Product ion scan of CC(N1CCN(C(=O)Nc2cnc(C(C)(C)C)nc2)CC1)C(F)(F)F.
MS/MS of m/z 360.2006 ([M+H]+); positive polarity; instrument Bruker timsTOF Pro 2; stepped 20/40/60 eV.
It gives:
122.0364:3 137.0719:2 148.0513:5 162.0670:4 163.0747:12 178.0983:100 183.1112:22 360.2019:4
Ion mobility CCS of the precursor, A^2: 193.9
